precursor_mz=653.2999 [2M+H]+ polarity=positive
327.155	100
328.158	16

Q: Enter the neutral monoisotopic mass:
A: 326.1467
Q: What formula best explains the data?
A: C14H17F3N6
Q: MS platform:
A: Bruker timsTOF Pro 2
Q: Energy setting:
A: 20 eV
Q: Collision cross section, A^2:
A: 237.2
